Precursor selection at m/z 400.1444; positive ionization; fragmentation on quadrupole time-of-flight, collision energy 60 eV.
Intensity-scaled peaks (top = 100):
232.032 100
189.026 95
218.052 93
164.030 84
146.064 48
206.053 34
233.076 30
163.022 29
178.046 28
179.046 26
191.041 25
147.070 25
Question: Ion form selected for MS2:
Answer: [M+H]+
Question: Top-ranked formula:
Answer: C19H21N5O3S
Question: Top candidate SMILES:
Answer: COc1ccc(C)cc1-c1csc(NC(=O)c2cn(CC3(C)COC3)nn2)n1
